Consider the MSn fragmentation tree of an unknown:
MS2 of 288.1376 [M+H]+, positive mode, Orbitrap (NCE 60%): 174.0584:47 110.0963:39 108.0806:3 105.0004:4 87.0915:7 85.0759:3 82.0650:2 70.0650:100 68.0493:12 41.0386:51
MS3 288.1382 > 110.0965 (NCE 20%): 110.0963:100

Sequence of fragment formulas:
C12H22N3O3S+ -(C5H10N2O3S)-> C7H12N+
1. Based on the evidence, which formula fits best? C12H21N3O3S
2. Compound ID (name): 1-[1-(cyclopropanesulfonyl)pyrrolidine-2-carbonyl]piperazine
3. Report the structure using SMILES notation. O=C(C1CCCN1S(=O)(=O)C1CC1)N1CCNCC1
